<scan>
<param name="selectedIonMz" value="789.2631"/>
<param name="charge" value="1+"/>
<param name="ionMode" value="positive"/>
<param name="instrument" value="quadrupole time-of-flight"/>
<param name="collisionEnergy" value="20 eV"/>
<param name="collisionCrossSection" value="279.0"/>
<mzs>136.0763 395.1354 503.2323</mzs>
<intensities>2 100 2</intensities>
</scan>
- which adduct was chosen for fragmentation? [2M+H]+
- Chemical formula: C20H18N4O5
- What's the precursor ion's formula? C40H37N8O10+
- In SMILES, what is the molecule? COc1ccc(N2CC(C(=O)Nc3ccc(-c4noc(=O)[nH]4)cc3)CC2=O)cc1
